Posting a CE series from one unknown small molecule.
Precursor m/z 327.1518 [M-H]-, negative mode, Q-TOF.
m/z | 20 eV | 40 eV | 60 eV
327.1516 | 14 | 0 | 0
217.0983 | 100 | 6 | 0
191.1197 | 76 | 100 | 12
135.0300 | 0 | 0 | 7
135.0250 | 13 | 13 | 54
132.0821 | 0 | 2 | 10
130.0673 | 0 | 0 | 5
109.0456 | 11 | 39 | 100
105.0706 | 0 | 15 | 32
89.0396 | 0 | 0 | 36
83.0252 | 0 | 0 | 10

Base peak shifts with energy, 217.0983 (C12H13N2O2-) first, then 109.0456 (C7H6F-) at the top of the ramp.
Suggest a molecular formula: C19H21FN2O2. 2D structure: CCc1ccc(CNC(=O)CNC(=O)Cc2cccc(F)c2)cc1.
